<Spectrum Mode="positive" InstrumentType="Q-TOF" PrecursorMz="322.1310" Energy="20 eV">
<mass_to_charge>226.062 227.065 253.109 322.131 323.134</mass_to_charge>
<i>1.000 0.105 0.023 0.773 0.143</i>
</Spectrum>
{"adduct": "[M+H]+", "neutral_mass": "321.1226", "formula": "C17H15N5O2", "smiles": "n1c(-c2cccc(Cn3nc(C)cc3C)c2)noc1-c1ccon1"}
